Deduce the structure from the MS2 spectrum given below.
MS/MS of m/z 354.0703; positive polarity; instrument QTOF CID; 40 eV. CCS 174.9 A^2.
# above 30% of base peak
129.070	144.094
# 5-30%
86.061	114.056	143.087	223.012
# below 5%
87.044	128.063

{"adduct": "[M+H]+", "formula": "C16H20BrNO3", "smiles": "CC(C)(C(=O)O)C(=O)NC1CCCCc2cc(Br)ccc21"}
